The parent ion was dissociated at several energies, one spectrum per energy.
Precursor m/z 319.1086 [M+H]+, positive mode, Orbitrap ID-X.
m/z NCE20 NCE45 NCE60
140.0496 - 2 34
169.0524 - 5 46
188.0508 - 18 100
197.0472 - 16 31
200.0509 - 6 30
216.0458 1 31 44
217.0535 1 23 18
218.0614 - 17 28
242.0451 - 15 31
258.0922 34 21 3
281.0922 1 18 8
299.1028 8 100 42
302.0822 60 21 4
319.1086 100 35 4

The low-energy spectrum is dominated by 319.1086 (C16H16FN2O4+), the high-energy spectrum by 188.0508 (C11H7FNO+).
Question: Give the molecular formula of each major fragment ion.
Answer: 302.0822 C16H13FNO4+; 299.1028 C16H15N2O4+; 281.0922 C16H13N2O3+; 258.0922 C15H13FNO2+; 242.0451 C13H8NO4+; 218.0614 C12H9FNO2+; 217.0535 C12H8FNO2+; 216.0458 C12H7FNO2+
Question: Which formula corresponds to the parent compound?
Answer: C16H15FN2O4
Question: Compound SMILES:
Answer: CC1COc2c(C3(N)CC3)c(F)cc3c(=O)c(C(=O)O)cn1c23
Question: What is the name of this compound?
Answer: Pazufloxacin
